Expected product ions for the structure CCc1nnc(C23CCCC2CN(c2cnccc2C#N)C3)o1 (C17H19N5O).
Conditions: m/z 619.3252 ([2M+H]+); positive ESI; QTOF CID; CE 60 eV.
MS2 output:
mass_to_charge = 179.1183, ab = 33; mass_to_charge = 195.0933, ab = 2; mass_to_charge = 210.1059, ab = 3; mass_to_charge = 212.1182, ab = 6; mass_to_charge = 228.1135, ab = 4; mass_to_charge = 254.1410, ab = 2; mass_to_charge = 310.1669, ab = 100
CCS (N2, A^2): 243.4
